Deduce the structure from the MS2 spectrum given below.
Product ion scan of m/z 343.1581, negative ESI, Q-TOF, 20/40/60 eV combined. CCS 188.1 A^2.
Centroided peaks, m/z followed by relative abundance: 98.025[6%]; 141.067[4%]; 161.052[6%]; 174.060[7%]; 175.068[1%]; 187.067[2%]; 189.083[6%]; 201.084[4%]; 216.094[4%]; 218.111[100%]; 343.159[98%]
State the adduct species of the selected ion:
[M-H]-
Formula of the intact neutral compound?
C18H21FN4O2
Structure, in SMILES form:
CN1CC(C(=O)N2CCC(c3nc4c(F)cccc4[nH]3)CC2)CC1=O
Q: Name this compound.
4-[4-(4-fluoro-1H-1,3-benzodiazol-2-yl)piperidine-1-carbonyl]-1-methylpyrrolidin-2-one
